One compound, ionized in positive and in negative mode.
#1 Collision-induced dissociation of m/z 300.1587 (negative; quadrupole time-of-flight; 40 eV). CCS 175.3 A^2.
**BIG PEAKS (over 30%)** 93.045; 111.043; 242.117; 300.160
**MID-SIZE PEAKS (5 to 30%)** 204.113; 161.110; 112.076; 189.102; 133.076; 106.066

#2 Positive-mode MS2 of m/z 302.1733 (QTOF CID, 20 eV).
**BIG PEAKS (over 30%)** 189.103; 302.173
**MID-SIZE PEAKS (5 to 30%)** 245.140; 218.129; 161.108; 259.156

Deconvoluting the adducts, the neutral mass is 301.1660 from 300.1587 as [M-H]-; 301.1660 from 302.1733 as [M+H]+.
What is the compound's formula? C14H19N7O
Q: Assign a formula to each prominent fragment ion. from the [M+H]+ precursor, 218.129 C12H16N3O+, 189.103 C11H13N2O+, 161.108 C10H13N2+
In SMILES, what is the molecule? CC1CN(c2ccccn2)CC1C(=O)NCc1nnnn1C
